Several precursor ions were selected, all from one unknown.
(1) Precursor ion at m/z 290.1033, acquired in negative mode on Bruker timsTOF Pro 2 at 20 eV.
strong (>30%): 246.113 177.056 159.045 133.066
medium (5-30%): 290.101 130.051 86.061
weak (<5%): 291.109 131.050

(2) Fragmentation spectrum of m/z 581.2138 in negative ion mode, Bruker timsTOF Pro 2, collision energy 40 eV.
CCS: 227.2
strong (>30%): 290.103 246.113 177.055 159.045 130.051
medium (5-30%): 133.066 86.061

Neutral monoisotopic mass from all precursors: 291.1106 from 290.1033 as [M-H]-, 291.1105 from 581.2138 as [2M-H]-.
- Molecular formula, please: C15H17NO5
- Base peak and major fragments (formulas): from the [2M-H]- precursor, 290.103 C15H16NO5-, 246.113 C14H16NO3-, 159.045 C10H7O2-, 133.066 C9H9O-, 130.051 C5H8NO3-
- Output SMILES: C1OCCN(C(=O)C2COc3ccccc3C2)C1C(=O)O
